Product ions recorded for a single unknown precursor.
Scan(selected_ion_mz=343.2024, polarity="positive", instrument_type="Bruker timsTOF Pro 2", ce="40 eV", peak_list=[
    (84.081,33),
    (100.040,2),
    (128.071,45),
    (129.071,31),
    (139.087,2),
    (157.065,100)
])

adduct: [M+H]+
neutral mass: 342.1943
precursor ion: C20H27N2O3+
fragments: 157.065 C11H9O+, 129.071 C10H9+, 128.071 C6H10NO2+, 84.081 C5H10N+
formula: C20H26N2O3
rdbe: 9
groups: alcohol, urea, benzene ring, pyrrolidine
name: 3-hydroxy-3-methyl-N-{[2-(propan-2-yloxy)naphthalen-1-yl]methyl}pyrrolidine-1-carboxamide
smiles: CC(C)Oc1ccc2ccccc2c1CNC(=O)N1CCC(C)(O)C1
